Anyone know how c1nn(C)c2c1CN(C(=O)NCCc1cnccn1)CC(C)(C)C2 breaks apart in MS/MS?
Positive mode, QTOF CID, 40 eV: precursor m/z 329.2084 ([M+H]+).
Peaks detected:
mz,intensity
107.061,16
109.077,100
150.067,12
163.124,5
180.150,13
CCS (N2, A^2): 178.3
